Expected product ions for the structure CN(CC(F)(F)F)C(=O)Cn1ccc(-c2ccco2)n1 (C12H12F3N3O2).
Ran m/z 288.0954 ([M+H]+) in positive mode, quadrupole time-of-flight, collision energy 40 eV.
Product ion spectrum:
above 30% of base peak: 92.050 / 119.061 / 147.056. 5-30%: 93.045 / 117.045 / 120.045 / 126.053 / 154.048.
Collision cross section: 157.7
